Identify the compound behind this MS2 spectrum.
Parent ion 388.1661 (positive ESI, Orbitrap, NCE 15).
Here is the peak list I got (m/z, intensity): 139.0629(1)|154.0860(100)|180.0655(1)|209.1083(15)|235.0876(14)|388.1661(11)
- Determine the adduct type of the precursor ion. [M+H]+
- Chemical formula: C20H22FN3O4
- Tentative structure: Fc1ccc(N2CC(CNC(=O)Nc3cccc(OC)c3OC)CC2=O)cc1
